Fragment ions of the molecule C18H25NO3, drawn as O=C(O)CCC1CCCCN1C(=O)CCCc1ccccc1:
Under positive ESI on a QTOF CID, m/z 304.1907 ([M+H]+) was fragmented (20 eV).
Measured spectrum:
Medium: 147.0816 [C10H11O+] | Strong: 140.1078 [C8H14NO+] 158.1183 [C8H16NO2+] 304.1921 [C18H26NO3+]
